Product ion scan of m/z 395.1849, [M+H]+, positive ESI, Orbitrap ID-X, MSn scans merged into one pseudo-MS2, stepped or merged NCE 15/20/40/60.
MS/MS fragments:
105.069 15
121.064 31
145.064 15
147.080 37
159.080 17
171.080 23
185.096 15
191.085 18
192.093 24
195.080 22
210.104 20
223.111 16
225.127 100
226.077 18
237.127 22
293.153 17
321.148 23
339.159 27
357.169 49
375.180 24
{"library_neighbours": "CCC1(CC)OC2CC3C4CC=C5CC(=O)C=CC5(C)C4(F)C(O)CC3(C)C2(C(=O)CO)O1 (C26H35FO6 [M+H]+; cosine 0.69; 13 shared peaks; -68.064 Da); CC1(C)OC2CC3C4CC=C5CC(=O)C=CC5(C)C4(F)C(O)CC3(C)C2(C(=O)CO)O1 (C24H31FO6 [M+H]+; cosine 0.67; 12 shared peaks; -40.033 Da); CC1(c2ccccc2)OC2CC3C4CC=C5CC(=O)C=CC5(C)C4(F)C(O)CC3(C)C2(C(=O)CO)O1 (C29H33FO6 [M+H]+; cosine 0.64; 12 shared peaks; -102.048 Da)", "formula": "C21H27FO6", "groups": "ketone, alcohol, steroid-type tetracycle", "smiles": "CC12C=CC(=O)C=C1CCC1C3CC(O)C(O)(C(=O)CO)C3(C)CC(O)C12F", "name": "triamcinolone"}
